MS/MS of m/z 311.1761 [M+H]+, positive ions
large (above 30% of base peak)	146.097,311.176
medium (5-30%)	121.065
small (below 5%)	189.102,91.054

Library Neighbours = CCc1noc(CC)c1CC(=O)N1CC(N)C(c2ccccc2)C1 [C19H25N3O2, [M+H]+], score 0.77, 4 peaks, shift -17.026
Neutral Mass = 310.1681
Formula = C19H22N2O2
Smiles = COc1ccccc1CNC(=O)CN1CCc2ccccc2C1
Name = N-[(2-methoxyphenyl)methyl]-2-(1,2,3,4-tetrahydroisoquinolin-2-yl)acetamide
Instrument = Bruker timsTOF Pro 2
Collision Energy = 20 eV
Ccs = 181.2
